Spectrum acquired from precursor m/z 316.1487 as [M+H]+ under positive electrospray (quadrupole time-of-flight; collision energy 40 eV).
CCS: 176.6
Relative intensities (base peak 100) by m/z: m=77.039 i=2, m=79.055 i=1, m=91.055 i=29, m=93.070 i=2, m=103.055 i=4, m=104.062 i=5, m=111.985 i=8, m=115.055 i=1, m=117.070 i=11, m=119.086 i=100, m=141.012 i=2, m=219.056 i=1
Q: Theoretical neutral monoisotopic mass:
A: 315.1405
Q: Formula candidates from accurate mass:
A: C17H21N3OS (+2.8 ppm), C22H18FN (-2.9 ppm), C16H23ClFNO2 (+4.1 ppm), C15H23FNO3P (+4.6 ppm), C11H26ClN3O3S (+9.8 ppm); 35 CHNOPSFCl formulas within 10 ppm
Q: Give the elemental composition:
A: C17H21N3OS
Q: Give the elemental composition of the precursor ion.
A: C17H22N3OS+
Q: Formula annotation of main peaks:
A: 119.086 C9H11+, 117.070 C9H9+, 111.985 C4H2NOS+, 104.062 C8H8+, 91.055 C7H7+
Q: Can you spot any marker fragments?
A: 91.055 = benzyl/tropylium, 77.039 = phenyl
Q: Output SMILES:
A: CCc1ccc(CN(C(=O)c2csc(CN)n2)C2CC2)cc1
Q: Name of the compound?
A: 2-(aminomethyl)-N-cyclopropyl-N-[(4-ethylphenyl)methyl]-1,3-thiazole-4-carboxamide
